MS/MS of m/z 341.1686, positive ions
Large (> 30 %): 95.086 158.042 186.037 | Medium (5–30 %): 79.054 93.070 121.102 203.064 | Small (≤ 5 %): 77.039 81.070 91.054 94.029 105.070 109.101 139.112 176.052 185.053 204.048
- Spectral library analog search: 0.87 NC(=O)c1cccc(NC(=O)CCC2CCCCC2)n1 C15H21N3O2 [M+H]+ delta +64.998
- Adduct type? [M+H]+
- Which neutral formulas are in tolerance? C17H22F2N2O3 (+4.3 ppm), C11H24N4O8 (+5.6 ppm), C17H28N2OS2 (-8.8 ppm); 46 CHNOPSFCl formulas within 10 ppm
- Neutral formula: C17H22F2N2O3
- What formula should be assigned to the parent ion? C17H23F2N2O3+
- What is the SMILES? O1CCC2(CCCC2NC(=O)c2cccc(OCC(F)F)n2)CC1
- What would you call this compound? 6-(2,2-difluoroethoxy)-N-{8-oxaspiro[4.5]decan-1-yl}pyridine-2-carboxamide
- Instrument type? Bruker timsTOF Pro 2
- Collision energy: 40 eV
